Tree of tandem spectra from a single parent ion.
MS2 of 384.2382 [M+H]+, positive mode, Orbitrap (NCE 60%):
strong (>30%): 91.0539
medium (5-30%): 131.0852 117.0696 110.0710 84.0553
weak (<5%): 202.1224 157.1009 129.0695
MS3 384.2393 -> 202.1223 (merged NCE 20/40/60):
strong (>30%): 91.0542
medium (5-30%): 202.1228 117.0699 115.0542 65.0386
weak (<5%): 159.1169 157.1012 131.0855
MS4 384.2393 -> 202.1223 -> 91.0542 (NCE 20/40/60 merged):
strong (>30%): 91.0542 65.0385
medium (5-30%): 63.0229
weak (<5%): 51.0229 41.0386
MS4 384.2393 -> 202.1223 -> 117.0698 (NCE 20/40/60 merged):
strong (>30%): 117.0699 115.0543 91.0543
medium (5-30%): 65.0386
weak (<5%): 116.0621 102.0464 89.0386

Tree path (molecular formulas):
C21H30N5O2+ -(C8H14N4O)-> C13H16NO+ -(C6H9NO)-> C7H7+
C21H30N5O2+ -(C8H14N4O)-> C13H16NO+ -(C4H7NO)-> C9H9+
Which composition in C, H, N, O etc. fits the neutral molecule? C21H29N5O2. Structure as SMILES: COC1CC(c2nncn2C)N(C(=O)N2CCC(Cc3ccccc3)CC2)C1.
